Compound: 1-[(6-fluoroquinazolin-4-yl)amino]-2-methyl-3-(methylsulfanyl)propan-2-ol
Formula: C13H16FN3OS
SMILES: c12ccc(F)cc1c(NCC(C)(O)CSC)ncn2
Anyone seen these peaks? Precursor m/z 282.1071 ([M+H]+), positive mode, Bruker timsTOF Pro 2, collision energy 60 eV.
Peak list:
<mass>95.030 121.033 122.041 147.036 148.042 148.057 149.052 175.067 176.063 186.059 201.078</mass>
<height>440 645 655 636 670 262 999 365 418 392 623</height>
<assignment>"" "" "" "C8H4FN2+" "C8H5FN2+" "" "C8H6FN2+" "" "C9H7FN3+" "C11H7FN2+" ""</assignment>
Collision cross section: 161.6
